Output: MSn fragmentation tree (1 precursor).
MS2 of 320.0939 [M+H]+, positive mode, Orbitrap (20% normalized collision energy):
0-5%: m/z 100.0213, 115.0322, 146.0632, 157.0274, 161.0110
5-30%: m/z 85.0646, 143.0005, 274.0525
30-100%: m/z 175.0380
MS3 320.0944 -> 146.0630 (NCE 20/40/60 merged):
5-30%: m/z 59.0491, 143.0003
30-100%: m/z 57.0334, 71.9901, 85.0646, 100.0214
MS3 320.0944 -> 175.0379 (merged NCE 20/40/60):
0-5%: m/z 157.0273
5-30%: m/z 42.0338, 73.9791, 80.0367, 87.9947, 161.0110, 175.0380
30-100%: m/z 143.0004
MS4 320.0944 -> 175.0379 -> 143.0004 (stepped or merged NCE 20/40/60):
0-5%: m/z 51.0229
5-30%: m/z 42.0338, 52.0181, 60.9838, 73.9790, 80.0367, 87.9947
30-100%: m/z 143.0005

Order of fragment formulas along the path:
C11H19ClN5O2S+ -(C5H7ClN4O)-> C6H12NOS+
C11H19ClN5O2S+ -(C6H11NOS)-> C5H8ClN4O+ -(H4N2)-> C5H4ClN2O+
Formula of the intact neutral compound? C11H18ClN5O2S
Molecule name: 2-[(4-chloro-1-methyl-1H-pyrazol-3-yl)carbonyl]-N-(3-ethoxypropyl)hydrazinecarbothioamide
Enter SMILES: CCOCCCNC(=S)NNC(=O)c1nn(C)cc1Cl
